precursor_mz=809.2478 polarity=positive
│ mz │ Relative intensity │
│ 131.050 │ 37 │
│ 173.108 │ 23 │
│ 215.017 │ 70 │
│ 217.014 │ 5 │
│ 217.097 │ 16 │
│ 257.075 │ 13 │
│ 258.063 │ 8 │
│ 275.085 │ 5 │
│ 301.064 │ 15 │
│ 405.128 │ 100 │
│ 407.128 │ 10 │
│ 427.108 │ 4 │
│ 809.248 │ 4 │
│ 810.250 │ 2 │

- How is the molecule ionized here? [2M+H]+
- Exact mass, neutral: 404.1195
- Elemental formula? C23H20N2O3S
- Identify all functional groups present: amide, lactam, benzene ring, thiophene
- Tentative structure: O=C1CC(c2ccccc2)N(C(=O)c2cc3c(s2)-c2ccccc2OC3)CCN1
- Common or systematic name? 7-phenyl-1-{4H-thieno[3,2-c]chromene-2-carbonyl}-1,4-diazepan-5-one
- Instrument: Bruker timsTOF Pro 2
- CE: 20/40/60 eV combined
- CCS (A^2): 267.0
